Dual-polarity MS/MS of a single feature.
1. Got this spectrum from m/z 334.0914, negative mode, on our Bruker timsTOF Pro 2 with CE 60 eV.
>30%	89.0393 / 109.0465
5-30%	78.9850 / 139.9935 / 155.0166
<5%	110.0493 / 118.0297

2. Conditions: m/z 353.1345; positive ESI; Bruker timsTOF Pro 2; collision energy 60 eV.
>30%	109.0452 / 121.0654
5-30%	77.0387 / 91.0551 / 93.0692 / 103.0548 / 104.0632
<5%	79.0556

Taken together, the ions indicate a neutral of 335.0987 from 334.0914 as [M-H]-, 335.1007 from 353.1345 as [M+NH4]+.
Molecular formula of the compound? C17H18FNO3S
Fragmentation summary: from the [M-H]- precursor, 155.0166 C7H7O2S-; 139.9935 C6H4O2S-; 109.0465 C7H6F-; 89.0393 C7H5-; 78.9850 CH3O2S-
What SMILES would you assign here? CC(NC(=O)Cc1cccc(F)c1)c1ccc(S(C)(=O)=O)cc1
